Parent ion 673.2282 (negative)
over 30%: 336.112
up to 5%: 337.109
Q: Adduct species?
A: [2M-H]-
Q: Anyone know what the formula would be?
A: C17H15N5O3
Q: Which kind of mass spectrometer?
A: Bruker timsTOF Pro 2
Q: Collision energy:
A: 20 eV
Q: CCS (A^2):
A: 255.5
